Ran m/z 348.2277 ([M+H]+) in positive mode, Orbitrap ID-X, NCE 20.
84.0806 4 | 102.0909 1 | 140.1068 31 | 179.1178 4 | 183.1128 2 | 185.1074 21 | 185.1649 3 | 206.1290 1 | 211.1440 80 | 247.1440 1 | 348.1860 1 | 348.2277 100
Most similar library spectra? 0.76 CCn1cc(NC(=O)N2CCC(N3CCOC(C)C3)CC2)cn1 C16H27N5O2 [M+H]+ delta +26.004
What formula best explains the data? C19H29N3O3
Which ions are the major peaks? 211.1440 C11H19N2O2+; 185.1074 C12H13N2+; 179.1178 C10H15N2O+; 140.1068 C8H14NO+; 84.0806 C5H10N+
Structure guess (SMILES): CCOc1ccccc1NC(=O)N1CCC(N2CCC(OC)C2)CC1
